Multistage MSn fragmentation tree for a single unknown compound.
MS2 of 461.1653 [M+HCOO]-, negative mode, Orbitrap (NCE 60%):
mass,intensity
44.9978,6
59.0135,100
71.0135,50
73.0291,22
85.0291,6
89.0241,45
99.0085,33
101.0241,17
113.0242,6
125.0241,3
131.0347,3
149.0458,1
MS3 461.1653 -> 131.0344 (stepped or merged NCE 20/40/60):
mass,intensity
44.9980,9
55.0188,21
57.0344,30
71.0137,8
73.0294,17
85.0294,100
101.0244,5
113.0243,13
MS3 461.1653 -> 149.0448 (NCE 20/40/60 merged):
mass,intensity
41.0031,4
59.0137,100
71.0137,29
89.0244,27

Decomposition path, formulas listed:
C20H29O12- -(C15H22O8)-> C5H7O4-
C20H29O12- -(C15H20O7)-> C5H9O5-
1. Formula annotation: C19H28O10
2. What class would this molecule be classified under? Carbohydrates and carbohydrate conjugates
3. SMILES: OCC1(O)COC(OCC2OC(OCCc3ccccc3)C(O)C(O)C2O)C1O
4. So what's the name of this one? Icariside D1
